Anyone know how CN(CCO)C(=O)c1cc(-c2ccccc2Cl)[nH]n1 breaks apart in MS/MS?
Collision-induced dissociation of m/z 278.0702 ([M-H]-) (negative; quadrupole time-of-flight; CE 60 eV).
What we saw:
intense (30-100%): m/z 177.0220 / 174.9954 / 114.0347 / 212.0827 / 169.0406 / 141.0458 / 139.0301 / 202.0180
CCS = 165.2
